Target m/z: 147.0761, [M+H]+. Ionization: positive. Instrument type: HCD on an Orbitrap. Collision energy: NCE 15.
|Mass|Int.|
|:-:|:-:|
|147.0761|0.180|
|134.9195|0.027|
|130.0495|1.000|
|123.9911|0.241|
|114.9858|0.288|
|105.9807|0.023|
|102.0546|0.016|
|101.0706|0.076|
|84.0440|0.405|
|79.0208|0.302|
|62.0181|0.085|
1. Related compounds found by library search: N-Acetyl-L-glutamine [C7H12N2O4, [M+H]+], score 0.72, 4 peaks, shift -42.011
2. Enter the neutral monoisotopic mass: 146.0691
3. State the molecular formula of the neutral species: C5H10N2O3
4. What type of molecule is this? Carboxylic acids and derivatives / Amino acids, peptides, and analogues
5. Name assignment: glutamine
6. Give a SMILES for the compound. NC(=O)CCC(N)C(=O)O
7. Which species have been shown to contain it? Caenorhabditis elegans, Homo sapiens, Solanum lycopersicum, Rheum rhabarbarum and 7 more
